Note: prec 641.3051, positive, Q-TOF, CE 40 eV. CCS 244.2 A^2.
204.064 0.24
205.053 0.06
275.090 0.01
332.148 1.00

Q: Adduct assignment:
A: [2M+Na]+
Q: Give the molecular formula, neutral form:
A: C16H23NO5
Q: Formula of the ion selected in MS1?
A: C32H46N2NaO10+
Q: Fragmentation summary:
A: 332.148 C16H23NNaO5+, 204.064 C9H11NNaO3+
Q: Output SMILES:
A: COc1cccc(C(=O)NC(C)(C)C(C)(C)C(=O)O)c1OC
